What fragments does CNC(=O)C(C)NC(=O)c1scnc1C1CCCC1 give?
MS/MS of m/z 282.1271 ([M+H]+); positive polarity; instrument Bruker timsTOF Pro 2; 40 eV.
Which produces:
low	98.006 [C4H4NS+] 112.022 [C5H6NS+] 119.049 178.032 [C9H8NOS+]
mid	91.054 118.065 125.042 135.026 [C8H7S+] 136.023 [C7H6NS+] 152.053 [C8H10NS+] 154.069 [C8H12NS+] 182.044 225.088
high	162.037 [C9H8NS+] 180.048 [C9H10NOS+] 223.090 [C11H15N2OS+]
